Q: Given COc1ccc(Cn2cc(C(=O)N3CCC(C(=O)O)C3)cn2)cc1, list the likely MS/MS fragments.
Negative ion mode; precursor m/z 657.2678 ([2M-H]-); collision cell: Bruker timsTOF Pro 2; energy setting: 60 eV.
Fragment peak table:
>30%: m/z 187.0886 [C11H11N2O-] 222.0887 [C10H12N3O3-] 230.0942 [C12H12N3O2-] 284.1405 [C16H18N3O2-] 328.1313 [C17H18N3O4-]
<5%: m/z 102.0338 132.0453 231.0926
